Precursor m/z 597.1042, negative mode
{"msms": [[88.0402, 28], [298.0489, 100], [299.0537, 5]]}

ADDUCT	[2M-H]-
FORMULA	C13H14ClNO5
GROUPS	carboxylic acid; amide; benzene ring; aryl chloride
SMILES	CN(CC(=O)O)C(=O)Cc1cc(Cl)c2c(c1)OCCO2
INSTRUMENT	Bruker timsTOF Pro 2
COLLISION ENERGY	stepped 20/40/60 eV
CCS	216.9
